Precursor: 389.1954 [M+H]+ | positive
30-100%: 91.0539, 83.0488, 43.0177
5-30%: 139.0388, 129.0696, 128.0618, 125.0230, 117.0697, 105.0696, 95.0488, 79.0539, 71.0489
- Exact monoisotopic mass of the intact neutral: 388.1886
- Formulas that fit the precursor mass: C18H32F4S2 (-0.1 ppm), C22H28O6 (-1.2 ppm), C16H29N4O5P (+1.5 ppm), C11H21F5N10 (+2.7 ppm); 44 CHNOPSFCl formulas within 5 ppm
- Formula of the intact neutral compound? C22H28O6
- Total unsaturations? 9
- Compound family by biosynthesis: Polyketides / Linear polyketides / Linear polyenes
- Functional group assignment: alcohol, methoxy
- What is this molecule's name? 7-desmethylcitreoviridin
- What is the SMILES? C1(O)C(C)(C=CC=CC=CC=Cc2oc(=O)cc(OC)c2C)OC(C)C1(C)O
- What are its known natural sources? Aspergillus terreus
- Which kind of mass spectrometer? Orbitrap ID-X
- Energy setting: NCE 60
